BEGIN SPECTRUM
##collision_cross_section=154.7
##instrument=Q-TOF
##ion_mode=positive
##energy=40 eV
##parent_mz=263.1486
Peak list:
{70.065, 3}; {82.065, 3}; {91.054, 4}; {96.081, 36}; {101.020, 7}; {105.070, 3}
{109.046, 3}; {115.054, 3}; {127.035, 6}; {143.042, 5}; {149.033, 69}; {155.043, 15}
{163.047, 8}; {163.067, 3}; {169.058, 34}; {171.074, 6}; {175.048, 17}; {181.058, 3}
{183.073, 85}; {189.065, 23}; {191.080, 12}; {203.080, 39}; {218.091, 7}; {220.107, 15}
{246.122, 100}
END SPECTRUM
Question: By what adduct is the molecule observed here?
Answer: [M+H]+
Question: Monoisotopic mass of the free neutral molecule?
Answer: 262.1405
Question: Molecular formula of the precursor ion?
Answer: C11H18F3N4+
Question: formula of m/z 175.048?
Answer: C7H6F3N2+
Question: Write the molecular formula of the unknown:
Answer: C11H17F3N4
Question: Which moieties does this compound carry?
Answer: primary amine, tertiary amine, piperidine, pyrazole, trifluoromethyl
Question: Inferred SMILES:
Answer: NCCN1CCCC(c2cc(C(F)(F)F)[nH]n2)C1
Question: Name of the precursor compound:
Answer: 2-{3-[5-(trifluoromethyl)-1H-pyrazol-3-yl]piperidin-1-yl}ethan-1-amine
